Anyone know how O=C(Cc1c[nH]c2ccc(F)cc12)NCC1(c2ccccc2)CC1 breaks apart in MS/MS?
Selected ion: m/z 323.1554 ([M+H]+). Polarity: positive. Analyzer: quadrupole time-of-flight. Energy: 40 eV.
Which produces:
LARGE [>30%]: 148.0567 [C9H7FN+], 148.1133 | MEDIUM [5-30%]: 91.0554, 103.0554, 131.0865 | SMALL [<5%]: 116.0629, 129.0709
Collision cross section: 175.7
